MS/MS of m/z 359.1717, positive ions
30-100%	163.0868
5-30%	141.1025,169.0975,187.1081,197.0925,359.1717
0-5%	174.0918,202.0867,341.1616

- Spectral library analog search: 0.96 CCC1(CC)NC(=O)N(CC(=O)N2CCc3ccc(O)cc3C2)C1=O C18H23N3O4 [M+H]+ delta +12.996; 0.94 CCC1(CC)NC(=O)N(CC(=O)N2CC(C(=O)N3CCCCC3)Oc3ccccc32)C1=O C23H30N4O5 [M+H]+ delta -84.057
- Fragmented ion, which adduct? [M+H]+
- Write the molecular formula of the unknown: C18H22N4O4
- Structure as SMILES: CCC1(CC)NC(=O)N(CC(=O)Nc2ccc3c(c2)C(=O)NCC3)C1=O
- Instrument: Orbitrap ID-X
- CE: NCE 20
